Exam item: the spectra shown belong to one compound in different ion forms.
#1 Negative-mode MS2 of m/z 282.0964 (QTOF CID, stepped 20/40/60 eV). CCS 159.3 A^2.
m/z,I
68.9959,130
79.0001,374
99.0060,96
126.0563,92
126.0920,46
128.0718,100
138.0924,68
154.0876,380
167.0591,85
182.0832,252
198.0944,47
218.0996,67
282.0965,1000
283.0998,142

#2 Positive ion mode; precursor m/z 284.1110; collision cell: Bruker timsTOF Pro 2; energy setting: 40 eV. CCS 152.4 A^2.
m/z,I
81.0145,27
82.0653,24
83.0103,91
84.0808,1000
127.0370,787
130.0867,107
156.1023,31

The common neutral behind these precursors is 283.1037 from 282.0964 as [M-H]-, 283.1037 from 284.1110 as [M+H]+.
1. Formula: C11H16F3NO4
2. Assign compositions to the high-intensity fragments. from the [M+H]+ precursor, 156.1023 C8H14NO2+, 130.0867 C6H12NO2+, 127.0370 C4H6F3O+, 84.0808 C5H10N+, 83.0103 C2H2F3+
3. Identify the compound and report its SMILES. CC(OCC(F)(F)F)C(=O)N1CCCCC1C(=O)O
